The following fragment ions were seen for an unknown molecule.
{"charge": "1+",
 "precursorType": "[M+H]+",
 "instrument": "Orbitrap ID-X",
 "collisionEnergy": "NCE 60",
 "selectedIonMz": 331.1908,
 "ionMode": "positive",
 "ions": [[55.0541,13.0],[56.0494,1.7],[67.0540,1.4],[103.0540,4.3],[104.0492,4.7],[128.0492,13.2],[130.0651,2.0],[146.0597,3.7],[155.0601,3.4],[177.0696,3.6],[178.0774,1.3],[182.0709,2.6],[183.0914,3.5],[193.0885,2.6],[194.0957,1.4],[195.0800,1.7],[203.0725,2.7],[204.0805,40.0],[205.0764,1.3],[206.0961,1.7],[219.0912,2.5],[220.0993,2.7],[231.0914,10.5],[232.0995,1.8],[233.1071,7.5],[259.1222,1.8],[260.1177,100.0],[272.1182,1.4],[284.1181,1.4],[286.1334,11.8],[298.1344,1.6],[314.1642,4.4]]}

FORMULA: C21H22N4
SMILES: c1ccccc1-c1nc(N2CCC(N)CC2)cnc1-c1ccccc1
NAME: 1-(5,6-DIPHENYLPYRAZIN-2-YL)PIPERIDIN-4-AMINE
